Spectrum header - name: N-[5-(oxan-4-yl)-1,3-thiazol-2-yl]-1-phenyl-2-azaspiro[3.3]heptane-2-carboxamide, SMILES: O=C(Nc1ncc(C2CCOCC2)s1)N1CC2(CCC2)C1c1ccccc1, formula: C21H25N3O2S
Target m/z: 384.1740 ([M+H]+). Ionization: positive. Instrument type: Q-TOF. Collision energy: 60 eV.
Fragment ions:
mz,intensity,formula
85.9704,3,
91.0553,7,C7H7+
97.0118,2,
101.0178,2,C3H5N2S+
115.0551,7,C9H7+
116.0624,3,C9H8+
127.0554,2,C10H7+
128.0633,7,C10H8+
129.0706,16,C10H9+
138.9970,3,C5H3N2OS+
142.0788,4,C11H10+
153.0128,4,C6H5N2OS+
185.0754,34,C8H13N2OS+
211.0545,100,
CCS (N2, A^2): 197.6
